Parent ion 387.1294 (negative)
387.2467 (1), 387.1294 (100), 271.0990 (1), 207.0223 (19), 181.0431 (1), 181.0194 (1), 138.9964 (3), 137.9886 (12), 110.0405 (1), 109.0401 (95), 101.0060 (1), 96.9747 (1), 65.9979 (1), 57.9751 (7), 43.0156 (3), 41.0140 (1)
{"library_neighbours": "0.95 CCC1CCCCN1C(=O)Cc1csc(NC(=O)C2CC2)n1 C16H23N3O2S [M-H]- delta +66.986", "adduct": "[M-H]-", "candidate_formulas": "C19H21FN4O2S (-0.6 ppm), C18H20N4O6 (-4.1 ppm), C17H26FN2O3PS (-4.9 ppm); 63 CHNOPSFCl formulas within 5 ppm", "formula": "C19H21FN4O2S", "precursor_ion": "C19H20FN4O2S-", "smiles": "c1(CC(=O)N2CCN(c3ccc(F)cc3)CC2)csc(NC(=O)C2CC2)n1", "instrument": "Orbitrap ID-X", "collision_energy": "merged NCE 20/60"}
